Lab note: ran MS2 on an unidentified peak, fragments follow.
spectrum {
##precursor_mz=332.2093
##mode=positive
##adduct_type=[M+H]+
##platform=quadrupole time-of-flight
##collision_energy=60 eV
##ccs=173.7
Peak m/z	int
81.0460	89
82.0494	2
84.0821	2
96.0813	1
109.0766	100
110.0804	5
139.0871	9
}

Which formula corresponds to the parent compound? C17H25N5O2. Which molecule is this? 1-[(1-ethyl-1H-pyrazol-5-yl)methyl]-2-{5-[(2R)-oxolan-2-yl]-1,3,4-oxadiazol-2-yl}piperidine. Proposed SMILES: CCn1nccc1CN1CCCCC1c1nnc(C2CCCO2)o1.
